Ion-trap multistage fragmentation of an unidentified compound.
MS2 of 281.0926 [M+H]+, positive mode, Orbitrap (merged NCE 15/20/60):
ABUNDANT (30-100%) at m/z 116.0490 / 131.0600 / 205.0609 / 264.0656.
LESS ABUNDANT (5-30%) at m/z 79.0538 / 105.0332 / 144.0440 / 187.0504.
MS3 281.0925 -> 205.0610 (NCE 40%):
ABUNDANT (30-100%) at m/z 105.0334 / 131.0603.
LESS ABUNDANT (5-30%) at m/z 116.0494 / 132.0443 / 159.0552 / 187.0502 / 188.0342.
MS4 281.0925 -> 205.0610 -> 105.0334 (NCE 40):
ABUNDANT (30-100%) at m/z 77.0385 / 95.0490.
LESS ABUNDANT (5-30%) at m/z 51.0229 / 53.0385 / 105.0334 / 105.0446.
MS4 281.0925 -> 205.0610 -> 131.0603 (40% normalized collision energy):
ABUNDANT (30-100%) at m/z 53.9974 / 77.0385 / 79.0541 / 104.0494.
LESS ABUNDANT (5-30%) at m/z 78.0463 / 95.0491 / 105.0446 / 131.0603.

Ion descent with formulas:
C16H13N2O3+ -(C6H4)-> C10H9N2O3+
What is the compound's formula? C16H12N2O3
SMILES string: NC(=O)c1nc(-c2ccccc2)oc1Oc1ccccc1
